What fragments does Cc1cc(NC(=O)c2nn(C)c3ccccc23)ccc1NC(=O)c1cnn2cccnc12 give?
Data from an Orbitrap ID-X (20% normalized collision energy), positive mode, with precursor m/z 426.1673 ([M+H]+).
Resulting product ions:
m/e:
426.169,263.130,250.109,177.066,164.045,159.055,146.035
INTENSITY:
4,11,3,3,91,8,100
